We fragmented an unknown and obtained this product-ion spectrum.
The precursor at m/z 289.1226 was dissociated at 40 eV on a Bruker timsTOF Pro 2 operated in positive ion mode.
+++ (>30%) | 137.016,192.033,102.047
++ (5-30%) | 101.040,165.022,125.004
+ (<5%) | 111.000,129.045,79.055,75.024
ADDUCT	[M+H]+
FORMULA	C15H17ClN4
SMILES	Clc1ccc(-n2ncc(CNC3CC4(CC4)C3)n2)cc1
NAME	N-{[2-(4-chlorophenyl)-2H-1,2,3-triazol-4-yl]methyl}spiro[2.3]hexan-5-amine
